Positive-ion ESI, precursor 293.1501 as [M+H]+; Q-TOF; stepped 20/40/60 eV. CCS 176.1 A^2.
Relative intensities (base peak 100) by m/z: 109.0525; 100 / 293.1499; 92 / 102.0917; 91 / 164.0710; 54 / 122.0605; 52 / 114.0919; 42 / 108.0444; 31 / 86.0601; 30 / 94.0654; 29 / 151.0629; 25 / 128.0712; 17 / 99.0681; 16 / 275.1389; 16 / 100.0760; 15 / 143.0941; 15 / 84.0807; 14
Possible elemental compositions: C8H20N8O2S (-0.6 ppm), C15H20N2O4 (+1.8 ppm), C13H25FN2S2 (-5.1 ppm); 23 CHNOPSFCl formulas within 10 ppm
Formula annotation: C15H20N2O4
Suggested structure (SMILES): CC(=O)Nc1ccc(OCC(=O)N2CCOC(C)C2)cc1
